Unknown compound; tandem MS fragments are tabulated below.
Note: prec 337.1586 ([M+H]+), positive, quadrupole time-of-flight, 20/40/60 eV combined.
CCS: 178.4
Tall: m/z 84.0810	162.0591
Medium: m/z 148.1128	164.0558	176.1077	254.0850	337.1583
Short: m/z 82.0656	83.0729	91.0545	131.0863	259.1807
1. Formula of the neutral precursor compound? C17H24N2O3S
2. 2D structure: C1C(c2ccccc2)CCN1C(=O)C1CCCCN1S(C)(=O)=O
